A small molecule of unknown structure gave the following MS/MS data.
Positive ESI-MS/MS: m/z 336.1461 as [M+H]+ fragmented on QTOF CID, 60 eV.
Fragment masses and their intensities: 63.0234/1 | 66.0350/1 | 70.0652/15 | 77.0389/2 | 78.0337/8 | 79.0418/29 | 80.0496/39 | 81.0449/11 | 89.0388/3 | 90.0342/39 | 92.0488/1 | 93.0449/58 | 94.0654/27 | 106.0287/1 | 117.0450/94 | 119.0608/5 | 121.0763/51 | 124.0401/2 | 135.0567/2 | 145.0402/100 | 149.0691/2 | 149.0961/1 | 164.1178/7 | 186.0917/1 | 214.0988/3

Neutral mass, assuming [M+H]+: 336.1461 - 1.0073 = 335.1388 Da.
formula_candidates=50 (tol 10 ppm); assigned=C18H17N5O2; error=+1.8 ppm; rdbe=13
Proposed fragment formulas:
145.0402 C8H5N2O+, loss of C10H13N3O
121.0763 C7H9N2+, loss of C11H9N3O2
117.0450 C7H5N2+, loss of C11H13N3O2
93.0449 C5H5N2+, loss of C13H13N3O2
90.0342 C6H4N+, loss of C12H14N4O2
81.0449 C4H5N2+, loss of C14H13N3O2
80.0496 C5H6N+, loss of C13H12N4O2
79.0418 C5H5N+, loss of C13H13N4O2
70.0652 C4H8N+, loss of C14H10N4O2
Fragmentation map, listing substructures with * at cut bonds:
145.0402 *C(=O)c1ccc2[nH]ncc2c1
117.0450 *c1ccc2[nH]ncc2c1
81.0449 *N1CCN(*)CC1
80.0496 *c1ccncc1
Answer: C18H17N5O2, O=C(c1ccncc1)N1CCN(C(=O)c2ccc3[nH]ncc3c2)CC1
